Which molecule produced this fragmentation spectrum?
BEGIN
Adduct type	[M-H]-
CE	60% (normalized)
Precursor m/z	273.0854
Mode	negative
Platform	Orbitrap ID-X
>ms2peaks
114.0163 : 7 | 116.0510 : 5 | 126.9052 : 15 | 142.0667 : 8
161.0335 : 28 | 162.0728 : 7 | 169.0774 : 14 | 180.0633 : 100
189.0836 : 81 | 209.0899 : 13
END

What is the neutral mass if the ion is [M-H]-? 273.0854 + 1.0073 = 274.0927 Da.
15 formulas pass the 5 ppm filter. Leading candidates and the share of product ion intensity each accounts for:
C12H13F3N2O2 -0.9 ppm, 90%
C7H19FN4O2S2 -2.4 ppm, 87%
C15H12F2N2O +3.3 ppm, 85%
Selected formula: C12H13F3N2O2 (error -0.9 ppm, RDBE 6).
Explaining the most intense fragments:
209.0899 C11H11F2N2-, loss of CHFO2
189.0836 C11H10FN2-, loss of CH2F2O2
180.0633 C10H8F2N-, loss of C2H4FNO2
169.0774 C11H9N2-, loss of CH3F3O2
161.0335 C6H4F3N2-, loss of C6H8O2
Cleaved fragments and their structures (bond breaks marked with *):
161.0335 *N(*)c1ccc(C(F)(F)F)cn1
Annotation: O=C(O)C1CCN(c2ccc(C(F)(F)F)cn2)CC1, C12H13F3N2O2
